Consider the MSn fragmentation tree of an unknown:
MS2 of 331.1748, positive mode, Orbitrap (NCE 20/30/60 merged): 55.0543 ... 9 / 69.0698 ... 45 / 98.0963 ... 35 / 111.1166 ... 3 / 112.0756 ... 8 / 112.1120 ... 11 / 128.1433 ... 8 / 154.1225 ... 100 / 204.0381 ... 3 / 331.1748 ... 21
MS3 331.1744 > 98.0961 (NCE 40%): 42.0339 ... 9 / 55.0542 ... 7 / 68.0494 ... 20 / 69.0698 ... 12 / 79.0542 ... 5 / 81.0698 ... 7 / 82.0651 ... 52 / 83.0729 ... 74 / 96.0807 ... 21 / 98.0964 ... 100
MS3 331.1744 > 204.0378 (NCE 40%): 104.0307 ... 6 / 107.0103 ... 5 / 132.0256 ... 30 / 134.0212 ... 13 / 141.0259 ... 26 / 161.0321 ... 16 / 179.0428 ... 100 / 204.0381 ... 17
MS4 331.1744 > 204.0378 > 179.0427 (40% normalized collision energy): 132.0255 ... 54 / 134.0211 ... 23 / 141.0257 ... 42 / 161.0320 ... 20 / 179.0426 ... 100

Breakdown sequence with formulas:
C15H22F3N4O+ -(C9H10F3N3O)-> C6H12N+
C15H22F3N4O+ -(C8H17N)-> C7H5F3N3O+
adduct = [M+H]+
formula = C15H21F3N4O
smiles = CC1CCN(C(=O)NCc2nccc(C(F)(F)F)n2)CC1(C)C
